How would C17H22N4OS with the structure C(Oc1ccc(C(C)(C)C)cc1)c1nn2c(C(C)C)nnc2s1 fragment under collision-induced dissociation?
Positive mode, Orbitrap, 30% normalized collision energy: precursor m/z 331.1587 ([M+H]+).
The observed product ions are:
over 30% at m/z 182.062, 331.160 [C17H23N4OS+].
5 to 30% at m/z 155.051, 275.096 [C13H15N4OS+].
